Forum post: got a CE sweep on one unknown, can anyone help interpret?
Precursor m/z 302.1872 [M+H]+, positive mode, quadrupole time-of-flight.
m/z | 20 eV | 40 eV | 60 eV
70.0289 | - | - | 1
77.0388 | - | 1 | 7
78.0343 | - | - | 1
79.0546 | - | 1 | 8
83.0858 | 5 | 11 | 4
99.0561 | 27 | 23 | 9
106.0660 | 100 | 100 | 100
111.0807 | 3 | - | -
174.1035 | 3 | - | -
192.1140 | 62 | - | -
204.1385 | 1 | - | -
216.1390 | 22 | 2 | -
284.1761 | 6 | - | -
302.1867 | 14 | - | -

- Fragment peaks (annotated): 216.1390 C14H18NO+, 192.1140 C10H14N3O+, 106.0660 C7H8N+, 99.0561 C4H7N2O+, 83.0858 C6H11+
- What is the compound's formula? C17H23N3O2
- Top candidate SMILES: O=C(CC1CCCC1)Nc1ccccc1CN1CCNC1=O
